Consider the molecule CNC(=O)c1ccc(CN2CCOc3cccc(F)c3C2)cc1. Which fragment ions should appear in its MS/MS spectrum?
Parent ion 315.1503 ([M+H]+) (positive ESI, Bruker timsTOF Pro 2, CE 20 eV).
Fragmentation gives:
120.0813 <12> <C8H10N+>
148.0764 <100>
166.0668 <9> <C9H9FNO+>
191.1184 <4> <C11H15N2O+>
284.1086 <12> <C17H15FNO2+>
315.1509 <71> <C18H20FN2O2+>
